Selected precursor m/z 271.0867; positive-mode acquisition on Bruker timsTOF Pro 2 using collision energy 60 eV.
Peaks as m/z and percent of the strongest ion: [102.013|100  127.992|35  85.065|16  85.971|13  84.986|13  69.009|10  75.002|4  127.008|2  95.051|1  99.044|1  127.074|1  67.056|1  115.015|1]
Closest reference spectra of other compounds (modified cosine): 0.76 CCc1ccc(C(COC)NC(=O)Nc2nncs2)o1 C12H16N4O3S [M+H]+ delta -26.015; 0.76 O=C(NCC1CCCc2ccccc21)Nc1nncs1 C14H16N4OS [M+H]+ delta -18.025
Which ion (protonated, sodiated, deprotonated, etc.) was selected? [M+H]+
Which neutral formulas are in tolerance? C10H20ClO4P (+2.4 ppm), C10H14N4O3S (+2.8 ppm), C9H16ClFN2O4 (+4.3 ppm), C12H15ClN2O3 (+8.5 ppm); 32 CHNOPSFCl formulas within 10 ppm
Neutral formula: C10H14N4O3S
Top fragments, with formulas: 127.992 C3H2N3OS+; 102.013 C2H4N3S+; 85.065 C5H9O+
Total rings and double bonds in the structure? 6
What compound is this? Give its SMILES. N(C(=O)Nc1nncs1)C1(CC(=O)OC)CCC1
